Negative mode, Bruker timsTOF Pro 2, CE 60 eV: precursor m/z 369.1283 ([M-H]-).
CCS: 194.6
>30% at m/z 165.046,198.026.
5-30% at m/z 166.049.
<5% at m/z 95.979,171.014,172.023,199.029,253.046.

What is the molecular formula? C20H22N2O3S
Name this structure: N-(3-cyano-5-phenylthiophen-2-yl)-2-[(oxan-2-yl)methoxy]propanamide
Which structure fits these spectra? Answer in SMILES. CC(OCC1CCCCO1)C(=O)Nc1sc(-c2ccccc2)cc1C#N
